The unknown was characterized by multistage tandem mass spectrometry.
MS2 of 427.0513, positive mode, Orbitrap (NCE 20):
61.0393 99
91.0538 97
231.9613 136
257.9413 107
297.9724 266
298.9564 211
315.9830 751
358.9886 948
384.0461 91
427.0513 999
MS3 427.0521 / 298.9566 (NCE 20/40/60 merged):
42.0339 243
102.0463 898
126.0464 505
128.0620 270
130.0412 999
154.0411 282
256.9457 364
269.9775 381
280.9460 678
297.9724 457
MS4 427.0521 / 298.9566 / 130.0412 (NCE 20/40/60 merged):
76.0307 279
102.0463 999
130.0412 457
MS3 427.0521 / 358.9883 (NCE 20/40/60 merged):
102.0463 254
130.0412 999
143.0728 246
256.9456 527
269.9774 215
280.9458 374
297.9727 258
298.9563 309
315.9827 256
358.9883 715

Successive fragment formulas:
C17H20IN2O3+, minus C6H12N2O gives C11H8IO2+
C17H20IN2O3+, minus C5H8 gives C12H12IN2O3+
Adduct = [M+H]+
Formula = C17H19IN2O3
Smiles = CC1=C(C(=O)OC2CCCC2)C(c2cccc(I)c2)NC(=O)N1
Name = cyclopentyl 4-(3-iodophenyl)-6-methyl-2-oxo-1,2,3,4-tetrahydropyrimidine-5-carboxylate
